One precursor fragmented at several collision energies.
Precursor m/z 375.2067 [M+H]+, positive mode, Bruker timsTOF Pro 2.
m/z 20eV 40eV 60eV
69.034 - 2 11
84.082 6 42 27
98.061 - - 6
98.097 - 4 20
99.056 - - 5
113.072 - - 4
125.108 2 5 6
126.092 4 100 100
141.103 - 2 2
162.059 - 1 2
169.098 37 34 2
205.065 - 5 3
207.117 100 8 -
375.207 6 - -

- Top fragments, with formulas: 169.098 C8H13N2O2+, 126.092 C7H12NO+, 98.097 C6H12N+, 84.082 C5H10N+, 69.034 C4H5O+
- What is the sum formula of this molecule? C16H30N4O4S
- Inferred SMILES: CCN(C1CCN(C(=O)NC(C)CN2CCCC2=O)CC1)S(C)(=O)=O
- Known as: 4-(N-ethylmethanesulfonamido)-N-[1-(2-oxopyrrolidin-1-yl)propan-2-yl]piperidine-1-carboxamide
